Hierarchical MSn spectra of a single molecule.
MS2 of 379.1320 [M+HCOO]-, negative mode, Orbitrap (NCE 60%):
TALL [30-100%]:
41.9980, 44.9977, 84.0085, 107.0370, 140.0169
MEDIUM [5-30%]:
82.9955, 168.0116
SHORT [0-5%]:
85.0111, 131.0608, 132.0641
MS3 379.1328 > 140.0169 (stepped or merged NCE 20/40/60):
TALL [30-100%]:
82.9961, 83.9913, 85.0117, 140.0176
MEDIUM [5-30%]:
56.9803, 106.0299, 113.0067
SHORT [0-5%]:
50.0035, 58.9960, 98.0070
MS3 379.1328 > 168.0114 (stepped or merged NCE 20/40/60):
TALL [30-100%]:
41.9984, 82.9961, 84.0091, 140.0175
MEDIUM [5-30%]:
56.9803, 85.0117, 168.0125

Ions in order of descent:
C18H23N2O5S- -(C12H17NO4)-> C6H6NOS-
C18H23N2O5S- -(C11H17NO3)-> C7H6NO2S-
FORMULA	C17H22N2O3S
SMILES	C(O)(CNC(=O)Nc1ccc(OCCCC)cc1)c1cccs1
